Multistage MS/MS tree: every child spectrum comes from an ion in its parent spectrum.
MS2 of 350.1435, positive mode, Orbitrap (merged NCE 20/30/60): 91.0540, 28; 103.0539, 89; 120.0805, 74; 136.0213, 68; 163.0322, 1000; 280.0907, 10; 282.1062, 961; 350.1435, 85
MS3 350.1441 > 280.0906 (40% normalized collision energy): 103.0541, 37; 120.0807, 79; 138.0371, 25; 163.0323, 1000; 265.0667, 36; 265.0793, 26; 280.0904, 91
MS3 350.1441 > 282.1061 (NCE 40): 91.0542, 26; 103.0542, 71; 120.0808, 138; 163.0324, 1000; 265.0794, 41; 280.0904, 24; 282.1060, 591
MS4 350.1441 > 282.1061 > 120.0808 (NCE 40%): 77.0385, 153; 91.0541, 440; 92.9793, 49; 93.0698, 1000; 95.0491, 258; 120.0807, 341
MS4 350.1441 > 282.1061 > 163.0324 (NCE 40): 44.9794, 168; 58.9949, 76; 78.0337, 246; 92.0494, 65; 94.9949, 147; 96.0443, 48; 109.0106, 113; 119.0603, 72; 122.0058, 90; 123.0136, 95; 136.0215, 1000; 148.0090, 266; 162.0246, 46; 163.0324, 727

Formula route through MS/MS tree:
C19H20N5S+ -(C3H6N2)-> C16H14N3S+
C19H20N5S+ -(C3H4N2)-> C16H16N3S+ -(C8H6N2S)-> C8H10N+
C19H20N5S+ -(C3H4N2)-> C16H16N3S+ -(C8H9N)-> C8H7N2S+
How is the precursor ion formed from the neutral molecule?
[M+H]+
MolecularFormula:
C19H19N5S
Molecular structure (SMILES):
Cc1nc(NCc2ccccc2Cn2ccnc2)c2c(C)csc2n1
